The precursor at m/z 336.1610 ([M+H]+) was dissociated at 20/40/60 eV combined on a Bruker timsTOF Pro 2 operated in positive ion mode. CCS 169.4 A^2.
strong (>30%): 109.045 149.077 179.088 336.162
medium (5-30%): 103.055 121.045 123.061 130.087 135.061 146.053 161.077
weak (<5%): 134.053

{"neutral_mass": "335.1533", "precursor_ion": "C18H23FNO4+", "fragments": "179.088 C11H12FO+, 161.077 C11H10F+, 149.077 C10H10F+, 135.061 C9H8F+, 109.045 C7H6F+", "formula": "C18H22FNO4", "smiles": "CC1(C(=O)O)CCN(C(=O)C2(c3cccc(F)c3)CCOCC2)C1"}
